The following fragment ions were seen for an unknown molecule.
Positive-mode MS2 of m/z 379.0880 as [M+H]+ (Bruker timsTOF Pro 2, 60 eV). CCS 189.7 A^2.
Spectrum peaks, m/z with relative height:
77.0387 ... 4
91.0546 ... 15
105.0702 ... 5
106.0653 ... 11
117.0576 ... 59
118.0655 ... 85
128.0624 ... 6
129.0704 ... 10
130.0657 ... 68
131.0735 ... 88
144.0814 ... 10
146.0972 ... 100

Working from [M+H]+: M = 379.0880 - 1.0073 = 378.0807 Da.
Formula: C18H19ClN2O3S, +0.6 ppm, RDBE 10 (one of 166 candidates at 10 ppm).
Explaining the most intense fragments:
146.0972 C10H12N+, loss of C8H8ClNO3S
131.0735 C9H9N+, loss of C9H11ClNO3S
130.0657 C9H8N+, loss of C9H12ClNO3S
118.0655 C8H8N+, loss of C10H12ClNO3S
117.0576 C8H7N+, loss of C10H13ClNO3S
106.0653 C7H8N+, loss of C11H12ClNO3S
91.0546 C7H7+, loss of C11H13ClN2O3S; benzyl/tropylium
The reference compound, CC1Cc2ccccc2N1CC(=O)Nc1cc(S(C)(=O)=O)ccc1Cl, has the formula C18H19ClN2O3S.
